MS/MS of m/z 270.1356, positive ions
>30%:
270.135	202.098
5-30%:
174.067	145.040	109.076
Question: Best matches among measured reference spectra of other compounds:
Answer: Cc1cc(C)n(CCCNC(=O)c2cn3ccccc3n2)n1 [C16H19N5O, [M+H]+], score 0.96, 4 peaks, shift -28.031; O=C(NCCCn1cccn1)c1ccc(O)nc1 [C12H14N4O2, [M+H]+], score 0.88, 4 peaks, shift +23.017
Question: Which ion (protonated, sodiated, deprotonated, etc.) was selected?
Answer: [M+H]+
Question: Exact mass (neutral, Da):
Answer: 269.1277
Question: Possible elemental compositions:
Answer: C14H15N5O (+2.5 ppm), C10H20FNO6 (+3.2 ppm), C9H15F4N5 (+7.3 ppm), C13H19NO5 (+7.4 ppm); 15 CHNOPSFCl formulas within 10 ppm
Question: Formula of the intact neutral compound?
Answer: C14H15N5O
Question: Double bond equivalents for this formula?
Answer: 10
Question: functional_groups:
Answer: amide, pyridine, imidazole, pyrazole
Question: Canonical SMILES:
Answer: O=C(NCCCn1cccn1)c1cn2ccccc2n1
Question: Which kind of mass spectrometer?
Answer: Bruker timsTOF Pro 2
Question: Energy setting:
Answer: 20 eV
Question: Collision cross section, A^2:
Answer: 161.2
